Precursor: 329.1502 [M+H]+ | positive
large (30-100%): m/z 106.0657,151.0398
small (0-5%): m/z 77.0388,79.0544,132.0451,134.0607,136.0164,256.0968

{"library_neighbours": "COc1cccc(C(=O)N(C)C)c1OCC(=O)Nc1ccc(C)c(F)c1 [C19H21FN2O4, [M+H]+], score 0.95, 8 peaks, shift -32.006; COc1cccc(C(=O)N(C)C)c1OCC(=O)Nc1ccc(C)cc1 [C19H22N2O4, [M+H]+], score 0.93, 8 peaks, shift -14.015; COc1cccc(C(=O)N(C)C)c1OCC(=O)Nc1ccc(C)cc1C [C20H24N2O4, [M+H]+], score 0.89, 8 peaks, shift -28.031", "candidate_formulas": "C13H23F3N2O2S (-0.9 ppm), C18H20N2O4 (+1.9 ppm), C10H25ClN6O2S (-5.8 ppm), C12H29N2O2PS2 (+6.5 ppm), C11H25FN4O2S2 (+8.0 ppm); 50 CHNOPSFCl formulas within 10 ppm", "formula": "C18H20N2O4", "fragments": "151.0398 C8H7O3+, 106.0657 C7H8N+, 77.0388 C6H5+", "smiles": "COc1cccc(C(=O)N(C)C)c1OCC(=O)Nc1ccccc1", "instrument": "Bruker timsTOF Pro 2", "collision_energy": "40 eV", "ccs": "178.3"}
